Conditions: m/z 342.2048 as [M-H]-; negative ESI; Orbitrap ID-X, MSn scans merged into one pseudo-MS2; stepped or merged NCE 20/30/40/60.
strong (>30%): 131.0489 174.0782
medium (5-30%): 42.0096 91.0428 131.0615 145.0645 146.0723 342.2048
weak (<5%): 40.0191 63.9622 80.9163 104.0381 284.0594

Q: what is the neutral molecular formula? C17H25N7O. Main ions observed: 174.0782 C8H8N5-, 146.0723 C8H8N3-, 145.0645 C8H7N3-, 131.0615 C8H7N2-, 91.0428 C6H5N-. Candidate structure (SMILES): Cc1nnnn1-c1cccc(NC(=O)NCCN2CCC(C)CC2)c1.
